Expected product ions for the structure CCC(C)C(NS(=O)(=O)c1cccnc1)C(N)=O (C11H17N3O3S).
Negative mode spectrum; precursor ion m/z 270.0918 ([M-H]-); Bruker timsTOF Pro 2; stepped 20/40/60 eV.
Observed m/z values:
MINOR (<5%): 93.046 227.086
INTERMEDIATE (5-30%): 78.036 157.008 206.130 213.021
DOMINANT (>30%): 141.997 270.092
Collision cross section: 157.1
